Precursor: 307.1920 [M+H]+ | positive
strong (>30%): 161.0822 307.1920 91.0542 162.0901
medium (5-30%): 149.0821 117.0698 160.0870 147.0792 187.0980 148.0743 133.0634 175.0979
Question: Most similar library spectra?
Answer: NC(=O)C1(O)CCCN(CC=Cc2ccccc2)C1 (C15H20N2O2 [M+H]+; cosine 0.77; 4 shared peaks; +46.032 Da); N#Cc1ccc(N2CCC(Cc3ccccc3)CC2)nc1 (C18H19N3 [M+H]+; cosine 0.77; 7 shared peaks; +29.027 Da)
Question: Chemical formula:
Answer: C19H22N4
Question: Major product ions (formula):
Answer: 187.0980 C10H11N4+; 162.0901 C8H10N4+; 161.0822 C8H9N4+; 160.0870 C9H10N3+; 149.0821 C7H9N4+; 148.0743 C7H8N4+; 117.0698 C9H9+; 91.0542 C7H7+
Question: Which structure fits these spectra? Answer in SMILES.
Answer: Cn1c(N2CCC(Cc3ccccc3)CC2)nc2cccnc21
Question: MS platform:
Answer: Orbitrap ID-X
Question: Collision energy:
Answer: NCE 60
